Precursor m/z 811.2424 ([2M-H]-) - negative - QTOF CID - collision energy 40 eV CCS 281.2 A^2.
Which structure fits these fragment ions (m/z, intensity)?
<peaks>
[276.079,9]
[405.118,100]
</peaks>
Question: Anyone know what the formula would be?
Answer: C22H16F2N4O2
Question: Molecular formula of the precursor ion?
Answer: C44H31F4N8O4-
